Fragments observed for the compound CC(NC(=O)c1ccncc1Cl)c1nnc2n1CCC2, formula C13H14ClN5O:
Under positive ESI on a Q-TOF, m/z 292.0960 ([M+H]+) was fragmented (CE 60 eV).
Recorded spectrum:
76.0191 113 C5H2N+
82.0407 149 C3H4N3+
84.9848 541
108.0561 164 C5H6N3+
110.0719 279 C5H8N3+
111.9954 999 C5H3ClN+
136.0875 235 C7H10N3+
139.9904 501 C6H3ClNO+
Collision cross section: 166.9
